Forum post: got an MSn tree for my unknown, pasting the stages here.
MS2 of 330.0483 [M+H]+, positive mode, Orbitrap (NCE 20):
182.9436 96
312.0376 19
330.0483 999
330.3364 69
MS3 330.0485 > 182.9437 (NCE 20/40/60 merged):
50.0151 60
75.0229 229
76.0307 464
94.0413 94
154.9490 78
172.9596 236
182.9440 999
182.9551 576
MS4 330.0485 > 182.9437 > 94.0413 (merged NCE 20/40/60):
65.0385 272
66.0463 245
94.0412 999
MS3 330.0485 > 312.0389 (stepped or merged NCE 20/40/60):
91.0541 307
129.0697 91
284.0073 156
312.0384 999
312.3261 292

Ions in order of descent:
C17H17BrNO+ -(C10H13N)-> C7H4BrO+
C17H17BrNO+ -(H2O)-> C17H15BrN+
FORMULA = C17H16BrNO
SMILES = O=C(Nc1cccc2c1CCCC2)c1ccc(Br)cc1
NAME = 4-bromo-N-(5,6,7,8-tetrahydronaphthalen-1-yl)benzamide
